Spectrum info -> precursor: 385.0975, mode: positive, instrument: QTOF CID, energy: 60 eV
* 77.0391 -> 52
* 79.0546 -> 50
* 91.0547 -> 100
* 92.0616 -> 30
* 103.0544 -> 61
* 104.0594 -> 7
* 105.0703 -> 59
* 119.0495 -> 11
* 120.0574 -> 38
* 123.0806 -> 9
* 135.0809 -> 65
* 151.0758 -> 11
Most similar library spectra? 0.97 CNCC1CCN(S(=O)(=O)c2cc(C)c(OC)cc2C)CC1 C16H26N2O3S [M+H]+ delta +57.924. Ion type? [M+H]+. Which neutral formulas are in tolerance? C18H16N4O4S (+2.6 ppm), C14H21FO9S (+3.1 ppm), C15H12N8O5 (-7.4 ppm); 180 CHNOPSFCl formulas within 10 ppm. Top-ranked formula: C18H16N4O4S. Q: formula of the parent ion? C18H17N4O4S+. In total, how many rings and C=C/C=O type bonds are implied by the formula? 13. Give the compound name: N-[5-(3-cyanophenyl)-1,3,4-oxadiazol-2-yl]-4-methoxy-2,5-dimethylbenzene-1-sulfonamide. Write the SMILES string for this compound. COc1cc(C)c(S(=O)(=O)Nc2nnc(-c3cccc(C#N)c3)o2)cc1C.
